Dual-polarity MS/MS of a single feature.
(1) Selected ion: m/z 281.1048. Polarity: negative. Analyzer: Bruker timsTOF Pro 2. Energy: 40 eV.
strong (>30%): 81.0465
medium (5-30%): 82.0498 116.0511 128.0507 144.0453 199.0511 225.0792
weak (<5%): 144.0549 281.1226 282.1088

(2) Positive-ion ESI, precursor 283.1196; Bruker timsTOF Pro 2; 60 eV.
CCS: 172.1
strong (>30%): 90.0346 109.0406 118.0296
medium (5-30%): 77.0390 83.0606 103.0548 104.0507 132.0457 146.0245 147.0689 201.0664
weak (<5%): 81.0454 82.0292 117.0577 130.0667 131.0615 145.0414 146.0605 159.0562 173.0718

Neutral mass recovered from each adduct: 282.1121 from 281.1048 as [M-H]-, 282.1123 from 283.1196 as [M+H]+.
Molecular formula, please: C15H14N4O2. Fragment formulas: from the [M-H]- precursor, 225.0792 C12H9N4O-; 199.0511 C11H7N2O2-; 144.0453 C9H6NO-; 116.0511 C8H6N-; 81.0465 C4H5N2-. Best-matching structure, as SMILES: n1(C)nccc1C(=O)Nc1cccc(-c2ncc(C)o2)c1.
